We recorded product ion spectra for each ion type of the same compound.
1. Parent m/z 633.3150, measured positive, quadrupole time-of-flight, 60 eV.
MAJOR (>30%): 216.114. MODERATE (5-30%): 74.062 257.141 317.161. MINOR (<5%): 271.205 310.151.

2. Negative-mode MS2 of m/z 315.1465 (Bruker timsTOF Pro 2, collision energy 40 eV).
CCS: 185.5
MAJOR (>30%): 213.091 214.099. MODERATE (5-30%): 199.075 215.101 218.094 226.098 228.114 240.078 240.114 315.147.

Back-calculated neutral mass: 316.1539 from 633.3150 as [2M+H]+; 316.1538 from 315.1465 as [M-H]-.
1. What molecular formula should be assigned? C16H20N4O3
2. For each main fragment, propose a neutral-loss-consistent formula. from the [M-H]- precursor, 240.114 C14H14N3O-, 240.078 C13H10N3O2-, 228.114 C13H14N3O-, 226.098 C13H12N3O-, 214.099 C12H12N3O-
3. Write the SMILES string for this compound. CCc1cc(=O)[nH]c(-c2cccc(NC(=O)C(N)COC)c2)n1
